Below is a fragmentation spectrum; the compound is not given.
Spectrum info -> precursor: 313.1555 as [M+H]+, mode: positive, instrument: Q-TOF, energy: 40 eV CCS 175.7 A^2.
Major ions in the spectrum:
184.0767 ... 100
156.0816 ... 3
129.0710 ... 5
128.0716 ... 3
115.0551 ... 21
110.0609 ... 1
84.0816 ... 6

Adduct [M+H]+ -> M = 313.1555 - 1.0073 = 312.1482 Da
Accurate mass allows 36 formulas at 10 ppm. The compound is C18H20N2O3 (+2.7 ppm, 10 rings plus double bonds).
Identify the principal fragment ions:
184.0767 C12H10NO+, loss of C6H11NO2
84.0816 C5H10N+, loss of C13H11NO3
Explained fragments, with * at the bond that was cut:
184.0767 *C(=O)c1ccc(-c2ccccc2)n1C
84.0816 *N1CCC(*)(C)C1
Answer: C18H20N2O3, Cn1c(C(=O)N2CCC(C)(C(=O)O)C2)ccc1-c1ccccc1
